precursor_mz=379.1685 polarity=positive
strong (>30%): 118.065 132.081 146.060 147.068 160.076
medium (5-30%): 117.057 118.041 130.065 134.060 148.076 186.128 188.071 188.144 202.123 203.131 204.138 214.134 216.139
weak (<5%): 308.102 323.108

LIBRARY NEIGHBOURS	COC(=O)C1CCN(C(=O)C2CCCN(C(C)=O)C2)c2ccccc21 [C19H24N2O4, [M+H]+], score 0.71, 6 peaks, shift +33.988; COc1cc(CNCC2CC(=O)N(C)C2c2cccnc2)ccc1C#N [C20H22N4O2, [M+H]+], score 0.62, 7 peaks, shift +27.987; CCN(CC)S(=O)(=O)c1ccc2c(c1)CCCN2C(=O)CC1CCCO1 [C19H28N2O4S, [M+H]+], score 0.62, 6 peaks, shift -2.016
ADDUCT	[M+H]+
NEUTRAL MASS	378.1613
CANDIDATE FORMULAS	C11H22N8O7 (+0.2 ppm), C19H26N2O4S (-0.3 ppm), C14H27ClN6O2S (+2.0 ppm), C12H29ClFN4O4P (+3.5 ppm); 53 CHNOPSFCl formulas within 5 ppm
FORMULA	C19H26N2O4S
FRAGMENTS	188.144 C13H18N+; 160.076 C10H10NO+; 148.076 C9H10NO+; 147.068 C9H9NO+; 146.060 C9H8NO+; 132.081 C9H10N+; 130.065 C9H8N+; 118.065 C8H8N+
SMILES	CC(C)CCn1ccc2c(OCC(=O)NC3CCS(=O)(=O)C3)cccc21
NAME	EiM08-38392
INSTRUMENT	Orbitrap ID-X
COLLISION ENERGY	60% (normalized)
